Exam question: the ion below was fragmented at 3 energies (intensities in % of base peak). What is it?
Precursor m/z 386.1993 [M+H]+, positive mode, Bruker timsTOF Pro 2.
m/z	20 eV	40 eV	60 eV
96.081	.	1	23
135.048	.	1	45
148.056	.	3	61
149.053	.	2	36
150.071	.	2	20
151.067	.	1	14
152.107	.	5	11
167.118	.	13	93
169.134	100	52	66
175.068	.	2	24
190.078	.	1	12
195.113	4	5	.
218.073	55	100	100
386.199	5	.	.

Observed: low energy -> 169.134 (C9H17N2O+) base peak; high energy -> 218.073 (C11H9FN3O+) base peak.
1. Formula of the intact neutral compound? C20H24FN5O2
2. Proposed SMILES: Cc1cc(NC(=O)N2CCC3(CCN(C)C3=O)CC2)nn1-c1cccc(F)c1
